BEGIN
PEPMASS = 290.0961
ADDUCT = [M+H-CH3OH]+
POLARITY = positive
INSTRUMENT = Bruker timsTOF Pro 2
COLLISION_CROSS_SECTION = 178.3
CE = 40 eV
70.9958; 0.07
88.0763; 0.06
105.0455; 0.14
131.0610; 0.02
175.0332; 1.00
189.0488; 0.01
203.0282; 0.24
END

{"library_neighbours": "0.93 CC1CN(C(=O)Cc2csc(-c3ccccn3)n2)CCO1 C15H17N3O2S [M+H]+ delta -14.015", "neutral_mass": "321.1147", "candidate_formulas": "C15H19N3O3S (+1.0 ppm), C12H23ClF3NOS (+2.9 ppm), C14H24ClNO3S (-4.7 ppm); 51 CHNOPSFCl formulas within 10 ppm", "formula": "C15H19N3O3S", "fragments": "203.0282 C10H7N2OS+; 175.0332 C9H7N2S+; 88.0763 C4H10NO+", "smiles": "COC(OC)C(C)NC(=O)Cc1csc(-c2ccccn2)n1"}
